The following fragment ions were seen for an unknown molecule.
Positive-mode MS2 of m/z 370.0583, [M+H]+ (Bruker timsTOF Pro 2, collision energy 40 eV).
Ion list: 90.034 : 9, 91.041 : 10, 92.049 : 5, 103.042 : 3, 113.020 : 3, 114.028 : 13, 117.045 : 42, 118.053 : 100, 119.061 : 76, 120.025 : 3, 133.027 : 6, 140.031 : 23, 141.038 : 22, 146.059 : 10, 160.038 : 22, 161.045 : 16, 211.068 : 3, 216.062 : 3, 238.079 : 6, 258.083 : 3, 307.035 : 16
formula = C14H10F3N5O2S
smiles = O=S(=O)(Nc1cccc(C(F)(F)F)c1)c1cccc(-n2cnnn2)c1
